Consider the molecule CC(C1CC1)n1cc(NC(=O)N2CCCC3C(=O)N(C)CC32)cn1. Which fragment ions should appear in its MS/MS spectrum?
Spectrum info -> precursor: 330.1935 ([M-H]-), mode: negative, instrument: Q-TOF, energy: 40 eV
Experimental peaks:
tall | 153.103 [C8H13N2O-], 108.021 [C4H2N3O-], 151.087 [C8H11N2O-]
medium | 107.012, 149.072 [C8H9N2O-], 96.045 [C5H6NO-], 217.110 [C11H13N4O-], 138.079, 124.076 [C7H10NO-]
short | 176.083 [C9H10N3O-], 330.191 [C17H24N5O2-], 96.082 [C6H10N-]
